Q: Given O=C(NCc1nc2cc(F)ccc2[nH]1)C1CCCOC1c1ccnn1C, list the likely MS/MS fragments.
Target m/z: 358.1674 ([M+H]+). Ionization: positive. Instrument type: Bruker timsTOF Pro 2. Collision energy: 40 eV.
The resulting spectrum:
95.061: 6; 121.077: 6; 147.093: 10; 149.052: 100; 165.067: 5; 167.119: 30; 192.058: 21; 193.098: 8
